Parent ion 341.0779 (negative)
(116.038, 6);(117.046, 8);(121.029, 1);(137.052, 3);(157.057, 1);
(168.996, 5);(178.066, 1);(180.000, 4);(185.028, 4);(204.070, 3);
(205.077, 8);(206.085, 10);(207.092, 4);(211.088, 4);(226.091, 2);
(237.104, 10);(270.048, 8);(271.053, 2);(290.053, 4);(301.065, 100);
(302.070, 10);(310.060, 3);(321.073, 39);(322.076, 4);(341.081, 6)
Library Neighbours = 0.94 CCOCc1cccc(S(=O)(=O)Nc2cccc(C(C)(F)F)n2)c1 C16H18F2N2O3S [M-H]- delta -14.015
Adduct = [M-H]-
Formula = C15H16F2N2O3S
Precursor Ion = C15H15F2N2O3S-
Fragments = 321.073 C15H14FN2O3S-; 301.065 C15H13N2O3S-; 168.996 C7H5O3S-; 117.046 C7H5N2-; 116.038 C7H4N2-
Name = N-[6-(1,1-difluoroethyl)pyridin-2-yl]-4-(methoxymethyl)benzene-1-sulfonamide
Smiles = COCc1ccc(S(=O)(=O)Nc2cccc(C(C)(F)F)n2)cc1
Instrument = Bruker timsTOF Pro 2
Collision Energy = 40 eV
Ccs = 175.0
